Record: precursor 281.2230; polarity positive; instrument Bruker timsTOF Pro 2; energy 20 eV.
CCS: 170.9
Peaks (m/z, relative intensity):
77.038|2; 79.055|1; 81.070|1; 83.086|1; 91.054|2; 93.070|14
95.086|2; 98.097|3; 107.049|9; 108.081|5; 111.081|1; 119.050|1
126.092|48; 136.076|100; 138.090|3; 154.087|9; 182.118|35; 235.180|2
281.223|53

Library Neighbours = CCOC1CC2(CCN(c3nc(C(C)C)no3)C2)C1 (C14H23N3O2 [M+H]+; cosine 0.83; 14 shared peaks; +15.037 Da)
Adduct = [M+H]+
Formula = C16H28N2O2
Fragments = 182.118 C10H16NO2+, 154.087 C8H12NO2+, 136.076 C8H10NO+, 126.092 C7H12NO+, 93.070 C7H9+
Groups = urea, piperidine, pyrrolidine
Name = 2-ethoxy-6-(2-methylpiperidine-1-carbonyl)-6-azaspiro[3.4]octane
Smiles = CCOC1CC2(CCN(C(=O)N3CCCCC3C)C2)C1
